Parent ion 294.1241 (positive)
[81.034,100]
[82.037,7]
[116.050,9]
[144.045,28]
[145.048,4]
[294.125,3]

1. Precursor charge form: [M+H]+
2. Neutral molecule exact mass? 293.1164
3. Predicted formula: C17H15N3O2
4. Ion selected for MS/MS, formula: C17H16N3O2+
5. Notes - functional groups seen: amide; nitrile; benzene ring; indole; furan
6. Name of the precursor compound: N-(2-cyanoethyl)-N-[(furan-2-yl)methyl]-1H-indole-6-carboxamide
7. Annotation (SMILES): N#CCCN(Cc1ccco1)C(=O)c1ccc2cc[nH]c2c1
8. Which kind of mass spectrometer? Bruker timsTOF Pro 2
9. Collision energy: stepped 20/40/60 eV
10. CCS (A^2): 168.2
